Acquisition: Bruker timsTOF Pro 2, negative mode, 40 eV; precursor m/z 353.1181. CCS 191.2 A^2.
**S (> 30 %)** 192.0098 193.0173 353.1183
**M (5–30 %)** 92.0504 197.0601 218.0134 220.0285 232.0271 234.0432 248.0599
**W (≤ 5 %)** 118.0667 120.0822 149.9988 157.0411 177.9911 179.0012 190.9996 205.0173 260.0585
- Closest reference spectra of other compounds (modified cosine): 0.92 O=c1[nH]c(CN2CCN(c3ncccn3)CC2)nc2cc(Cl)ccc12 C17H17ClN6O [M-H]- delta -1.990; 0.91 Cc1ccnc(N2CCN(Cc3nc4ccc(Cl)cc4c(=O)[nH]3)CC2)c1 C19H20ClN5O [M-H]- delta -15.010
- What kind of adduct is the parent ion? [M-H]-
- Candidate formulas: C19H19ClN4O (+1.8 ppm), C18H24Cl2N2O (-3.4 ppm), C12H22N2O10 (-5.8 ppm), C17H23O6P (+6.1 ppm), C20H14N6O (+7.0 ppm); 92 CHNOPSFCl formulas within 10 ppm
- What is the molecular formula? C19H19ClN4O
- Can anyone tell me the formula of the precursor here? C19H18ClN4O-
- Substructures: tertiary amine; aniline nitrogen; benzene ring; piperazine; pyrimidine; aryl chloride
- Tentative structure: C1CN(Cc2nc3cc(Cl)ccc3c(=O)[nH]2)CCN1c1ccccc1
